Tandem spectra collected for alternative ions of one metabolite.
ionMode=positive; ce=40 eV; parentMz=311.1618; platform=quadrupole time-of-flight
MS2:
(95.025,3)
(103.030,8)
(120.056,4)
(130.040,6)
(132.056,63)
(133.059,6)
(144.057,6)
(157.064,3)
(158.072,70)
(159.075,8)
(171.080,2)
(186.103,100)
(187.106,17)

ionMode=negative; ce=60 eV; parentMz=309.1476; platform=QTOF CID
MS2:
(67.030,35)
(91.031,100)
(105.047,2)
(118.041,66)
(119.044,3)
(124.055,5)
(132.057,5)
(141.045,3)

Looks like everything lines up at 310.1545 from 311.1618 as [M+H]+, 310.1549 from 309.1476 as [M-H]- neutral.
Write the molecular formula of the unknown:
C16H18N6O
Interpreted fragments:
from the [M-H]- precursor, 132.057 C7H6N3-, 124.055 C5H6N3O-, 118.041 C6H4N3-, 91.031 C5H3N2-, 67.030 C3H3N2-
Report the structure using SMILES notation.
CNC(=O)c1ccn(C2CCCN(c3ccc(C#N)cn3)C2)n1
